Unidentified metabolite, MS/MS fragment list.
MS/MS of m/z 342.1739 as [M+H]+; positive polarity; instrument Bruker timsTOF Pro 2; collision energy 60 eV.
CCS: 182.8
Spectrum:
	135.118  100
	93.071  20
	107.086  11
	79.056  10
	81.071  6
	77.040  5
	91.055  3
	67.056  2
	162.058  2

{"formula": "C17H27NO4S", "name": "N-[(4-hydroxy-1,1-dioxo-1lambda6-thian-4-yl)methyl]adamantane-2-carboxamide", "smiles": "O=C(NCC1(O)CCS(=O)(=O)CC1)C1C2CC3CC(C2)CC1C3"}
